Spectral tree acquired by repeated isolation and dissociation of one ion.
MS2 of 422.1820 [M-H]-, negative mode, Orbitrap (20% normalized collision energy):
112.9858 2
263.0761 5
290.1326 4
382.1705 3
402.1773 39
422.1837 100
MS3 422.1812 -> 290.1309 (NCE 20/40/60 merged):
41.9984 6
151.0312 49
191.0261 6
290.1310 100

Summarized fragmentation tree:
C20H23F3N5O2- -(C5H6F2N2)-> C15H17FN3O2-
formula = C20H24F3N5O2
smiles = CC1CCCCN1CC(=O)Nc1ccc(F)c(NC(=O)c2cnn(C)c2C(F)F)c1
